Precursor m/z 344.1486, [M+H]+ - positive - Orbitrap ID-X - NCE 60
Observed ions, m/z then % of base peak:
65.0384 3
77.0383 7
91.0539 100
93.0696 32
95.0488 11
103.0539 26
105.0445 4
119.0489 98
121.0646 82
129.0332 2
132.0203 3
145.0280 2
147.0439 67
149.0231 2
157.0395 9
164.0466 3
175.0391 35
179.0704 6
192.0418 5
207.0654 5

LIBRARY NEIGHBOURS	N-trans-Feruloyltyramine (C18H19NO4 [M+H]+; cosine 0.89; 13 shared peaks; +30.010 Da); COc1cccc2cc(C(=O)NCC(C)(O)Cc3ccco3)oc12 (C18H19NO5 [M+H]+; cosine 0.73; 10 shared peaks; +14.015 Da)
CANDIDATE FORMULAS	C17H23F2NO2S (-1.3 ppm), C19H21NO5 (-1.9 ppm), C12H21N7O3S (-3.9 ppm), C12H27ClN3O4P (-4.2 ppm); 25 CHNOPSFCl formulas within 5 ppm
FORMULA	C19H21NO5
GROUPS	amide; phenol; methoxy; benzene ring
NAME	N-Trans-Sinapoyltyramine
SMILES	COc1cc(C=CC(=O)NCCc2ccc(O)cc2)cc(OC)c1O
REPORTED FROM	Raphanus sativus, Lindera glauca
